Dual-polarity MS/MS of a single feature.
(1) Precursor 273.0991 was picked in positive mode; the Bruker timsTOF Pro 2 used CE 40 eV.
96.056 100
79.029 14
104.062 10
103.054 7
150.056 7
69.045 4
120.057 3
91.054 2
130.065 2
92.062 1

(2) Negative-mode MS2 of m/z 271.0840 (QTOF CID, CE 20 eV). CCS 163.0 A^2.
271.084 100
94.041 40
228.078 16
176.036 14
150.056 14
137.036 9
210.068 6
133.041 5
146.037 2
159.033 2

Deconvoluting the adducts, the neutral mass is 272.0918 from 273.0991 as [M+H]+, 272.0913 from 271.0840 as [M-H]-.
What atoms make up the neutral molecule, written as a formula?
C13H12N4O3
Fragment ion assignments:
from the [M-H]- precursor, 176.036 C9H6NO3-, 150.056 C8H8NO2-, 133.041 C7H5N2O-, 94.041 C4H4N3-
Report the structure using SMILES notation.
O=C(CCc1cccc([N+](=O)[O-])c1)Nc1cnccn1
